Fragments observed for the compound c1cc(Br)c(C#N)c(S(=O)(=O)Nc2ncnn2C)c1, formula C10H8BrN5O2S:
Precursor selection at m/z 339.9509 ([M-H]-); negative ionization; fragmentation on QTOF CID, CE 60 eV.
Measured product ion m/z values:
> 30 %: 78.918, 140.024, 219.951
5–30 %: 95.036, 141.033
≤ 5 %: 66.009, 90.032, 97.051, 107.023, 114.021, 115.031
